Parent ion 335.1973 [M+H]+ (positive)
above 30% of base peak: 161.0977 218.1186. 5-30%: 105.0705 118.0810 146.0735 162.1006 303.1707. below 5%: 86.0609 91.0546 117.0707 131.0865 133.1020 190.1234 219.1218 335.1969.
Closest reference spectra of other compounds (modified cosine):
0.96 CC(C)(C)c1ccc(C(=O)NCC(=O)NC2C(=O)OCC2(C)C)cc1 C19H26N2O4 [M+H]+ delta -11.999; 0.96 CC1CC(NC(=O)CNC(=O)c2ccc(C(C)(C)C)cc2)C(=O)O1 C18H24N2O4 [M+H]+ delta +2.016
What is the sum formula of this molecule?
C18H26N2O4
Precursor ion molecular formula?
C18H27N2O4+
Can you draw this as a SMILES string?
COC1CN(C(=O)CNC(=O)c2ccc(C(C)(C)C)cc2)CCO1
MS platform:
Bruker timsTOF Pro 2
Energy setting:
stepped 20/40/60 eV
Collision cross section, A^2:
269.4
